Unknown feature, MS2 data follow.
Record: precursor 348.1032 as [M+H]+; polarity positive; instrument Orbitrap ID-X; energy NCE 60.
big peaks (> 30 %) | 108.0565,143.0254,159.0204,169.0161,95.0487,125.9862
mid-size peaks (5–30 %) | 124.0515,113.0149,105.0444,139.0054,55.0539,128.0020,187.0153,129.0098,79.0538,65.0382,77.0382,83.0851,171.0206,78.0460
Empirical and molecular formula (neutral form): C15H22ClNO4S
Detected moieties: methoxy, sulfonamide, benzene ring, aryl chloride
Can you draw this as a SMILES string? COc1cc(S(=O)(=O)N(C)C2CCCCC2)c(OC)cc1Cl
